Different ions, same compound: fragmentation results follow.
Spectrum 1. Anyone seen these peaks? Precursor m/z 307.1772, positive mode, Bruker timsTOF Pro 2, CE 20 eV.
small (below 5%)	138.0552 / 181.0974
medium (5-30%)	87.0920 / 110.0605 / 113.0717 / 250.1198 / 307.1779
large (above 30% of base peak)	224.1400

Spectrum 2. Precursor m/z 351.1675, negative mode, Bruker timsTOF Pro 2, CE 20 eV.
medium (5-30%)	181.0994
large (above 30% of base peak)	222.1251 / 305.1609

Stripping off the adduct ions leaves 306.1699 from 307.1772 as [M+H]+, 306.1693 from 351.1675 as [M+HCOO]-.
What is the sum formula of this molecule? C15H22N4O3. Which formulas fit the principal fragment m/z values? from the [M+H]+ precursor, 250.1198 C12H16N3O3+; 224.1400 C11H18N3O2+; 113.0717 C5H9N2O+; 110.0605 C6H8NO+; 87.0920 C4H11N2+. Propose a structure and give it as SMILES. C=CCNC(=O)N1CCN(C(=O)Cc2c(C)noc2C)CC1.
